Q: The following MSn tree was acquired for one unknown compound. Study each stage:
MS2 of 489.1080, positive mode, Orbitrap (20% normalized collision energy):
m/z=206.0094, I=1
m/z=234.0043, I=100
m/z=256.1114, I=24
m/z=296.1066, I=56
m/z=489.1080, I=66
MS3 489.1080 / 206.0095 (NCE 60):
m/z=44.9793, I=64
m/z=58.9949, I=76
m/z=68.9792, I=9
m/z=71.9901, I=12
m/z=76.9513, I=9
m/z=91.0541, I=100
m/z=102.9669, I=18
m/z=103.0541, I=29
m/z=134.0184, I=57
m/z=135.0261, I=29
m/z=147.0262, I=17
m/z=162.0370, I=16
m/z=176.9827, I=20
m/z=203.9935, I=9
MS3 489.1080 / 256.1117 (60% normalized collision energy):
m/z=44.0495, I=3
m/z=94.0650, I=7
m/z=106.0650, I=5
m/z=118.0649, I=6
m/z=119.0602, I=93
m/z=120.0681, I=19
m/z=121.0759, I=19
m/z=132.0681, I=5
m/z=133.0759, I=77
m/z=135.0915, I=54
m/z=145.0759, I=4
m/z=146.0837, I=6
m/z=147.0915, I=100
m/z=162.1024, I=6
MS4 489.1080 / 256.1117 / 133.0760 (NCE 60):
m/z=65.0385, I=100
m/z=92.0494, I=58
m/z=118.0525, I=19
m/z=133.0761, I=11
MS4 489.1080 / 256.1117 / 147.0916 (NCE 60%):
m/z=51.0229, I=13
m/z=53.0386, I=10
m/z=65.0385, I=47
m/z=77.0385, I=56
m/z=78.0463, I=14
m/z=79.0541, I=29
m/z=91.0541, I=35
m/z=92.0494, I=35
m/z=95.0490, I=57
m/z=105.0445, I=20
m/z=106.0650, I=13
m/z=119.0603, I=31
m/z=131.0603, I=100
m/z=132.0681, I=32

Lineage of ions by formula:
C22H25N4O3S3+, minus C12H17N3O3S gives C10H8NS2+
C22H25N4O3S3+, minus C11H7NOS2 gives C11H18N3O2S+, minus C3H9NO2S gives C8H9N2+
C22H25N4O3S3+, minus C11H7NOS2 gives C11H18N3O2S+, minus C2H7NO2S gives C9H11N2+
ADDUCT: [M+H]+
FORMULA: C22H24N4O3S3
SMILES: CS(=O)(=O)N1CCN(c2ccccc2NC(=O)CSc2nc(-c3ccccc3)cs2)CC1
